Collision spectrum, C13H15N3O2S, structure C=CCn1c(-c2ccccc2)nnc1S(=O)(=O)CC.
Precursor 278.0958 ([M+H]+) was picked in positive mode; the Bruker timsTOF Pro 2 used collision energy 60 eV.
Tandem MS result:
m/z,norm. int.,label
184.0893,22,
146.0721,45,C8H8N3+
119.0614,34,
116.0505,54,
115.0545,112,
105.0335,223,
104.0497,1000,
91.0548,91,
89.0390,21,
81.0457,30,
77.0389,896,C6H5+
